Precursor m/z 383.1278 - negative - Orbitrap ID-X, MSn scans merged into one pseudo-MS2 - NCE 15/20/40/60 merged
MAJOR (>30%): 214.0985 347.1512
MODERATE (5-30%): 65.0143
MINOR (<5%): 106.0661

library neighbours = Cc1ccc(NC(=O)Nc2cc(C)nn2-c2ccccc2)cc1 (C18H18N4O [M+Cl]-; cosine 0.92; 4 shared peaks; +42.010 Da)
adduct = [M+Cl]-
formula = C20H20N4O2
fragments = 347.1512 C20H19N4O2-, 214.0985 C12H12N3O-, 106.0661 C7H8N-
neutral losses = ClH (hydrogen chloride) to 347.1512
name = 1-methyl-N~3~,N~5~-bis(2-methylphenyl)-1H-pyrazole-3,5-dicarboxamide
smiles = Cc1ccccc1NC(=O)c1cc(C(=O)Nc2ccccc2C)n(C)n1
